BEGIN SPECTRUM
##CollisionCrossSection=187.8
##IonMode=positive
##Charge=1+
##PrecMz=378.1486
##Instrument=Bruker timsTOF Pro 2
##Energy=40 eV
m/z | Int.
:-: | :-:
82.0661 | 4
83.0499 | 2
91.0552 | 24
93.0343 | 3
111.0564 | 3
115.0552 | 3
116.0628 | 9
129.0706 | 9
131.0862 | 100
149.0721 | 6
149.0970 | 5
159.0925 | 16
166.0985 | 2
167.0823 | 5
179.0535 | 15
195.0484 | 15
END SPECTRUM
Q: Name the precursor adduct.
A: [M+H]+
Q: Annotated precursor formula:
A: C18H24N3O4S+
Q: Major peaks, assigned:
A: 195.0484 C10H11O2S+, 131.0862 C10H11+, 91.0552 C7H7+
Q: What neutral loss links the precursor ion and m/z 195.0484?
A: C8H13N3O2
Q: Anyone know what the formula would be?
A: C18H23N3O4S
Q: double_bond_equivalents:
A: 9
Q: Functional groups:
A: sulfonamide, benzene ring
Q: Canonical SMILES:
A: Cc1noc(C2CCC(CNS(=O)(=O)c3ccc4c(c3)CCCC4)O2)n1
